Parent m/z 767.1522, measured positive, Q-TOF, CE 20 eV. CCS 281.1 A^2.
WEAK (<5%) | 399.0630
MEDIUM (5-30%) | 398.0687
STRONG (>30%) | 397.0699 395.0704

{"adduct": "[2M+Na]+", "neutral_mass": "372.0812", "formula": "C18H17ClN4OS"}
